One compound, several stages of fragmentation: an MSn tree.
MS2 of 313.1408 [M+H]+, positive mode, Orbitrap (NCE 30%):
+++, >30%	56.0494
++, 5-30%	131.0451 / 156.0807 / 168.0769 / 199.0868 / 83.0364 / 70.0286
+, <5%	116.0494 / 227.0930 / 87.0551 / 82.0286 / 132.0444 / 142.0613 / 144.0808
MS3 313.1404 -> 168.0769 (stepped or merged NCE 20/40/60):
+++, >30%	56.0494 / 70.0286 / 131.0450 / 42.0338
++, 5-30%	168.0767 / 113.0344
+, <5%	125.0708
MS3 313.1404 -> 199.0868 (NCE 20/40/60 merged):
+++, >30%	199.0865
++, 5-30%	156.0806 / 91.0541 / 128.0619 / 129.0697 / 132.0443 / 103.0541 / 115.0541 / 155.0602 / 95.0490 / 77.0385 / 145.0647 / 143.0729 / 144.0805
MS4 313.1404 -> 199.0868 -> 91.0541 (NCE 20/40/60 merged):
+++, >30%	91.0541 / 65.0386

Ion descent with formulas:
C15H17N6O2+ -(C8H7N3)-> C7H10N3O2+
formula	C15H16N6O2
smiles	O=C1NCCN1C(=O)N1CC(n2cc(-c3ccccc3)nn2)C1
